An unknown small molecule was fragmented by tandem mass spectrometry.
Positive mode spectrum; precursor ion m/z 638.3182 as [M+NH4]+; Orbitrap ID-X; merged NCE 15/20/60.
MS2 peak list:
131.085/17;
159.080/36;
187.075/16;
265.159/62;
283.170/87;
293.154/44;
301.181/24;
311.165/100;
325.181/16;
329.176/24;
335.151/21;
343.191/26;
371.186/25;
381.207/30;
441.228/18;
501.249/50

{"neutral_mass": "620.2833", "formula": "C32H44O12", "rdbe": "11", "np_class": "Terpenoids > Diterpenoids > Jatrophane diterpenoids", "smiles": "C=C1C(OC(C)=O)C(OC(=O)C(C)C)C(=O)C(C)(C)C=CC(C)C(=O)C2(OC(C)=O)CC(C)C(OC(C)=O)C2C1OC(C)=O"}
